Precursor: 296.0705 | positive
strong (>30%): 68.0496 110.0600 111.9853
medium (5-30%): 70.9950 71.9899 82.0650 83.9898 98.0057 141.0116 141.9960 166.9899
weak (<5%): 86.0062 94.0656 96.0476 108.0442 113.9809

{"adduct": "[M+H]+", "formula": "C12H13N3O4S", "fragments": "141.9960 C5H4NO2S+, 111.9853 C4H2NOS+, 110.0600 C6H8NO+, 82.0650 C5H8N+, 68.0496 C4H6N+", "rdbe": "8", "smiles": "Cc1noc(C)c1CC(=O)NCc1nc(C(=O)O)cs1", "instrument": "Bruker timsTOF Pro 2", "collision_energy": "60 eV", "ccs": "155.5"}
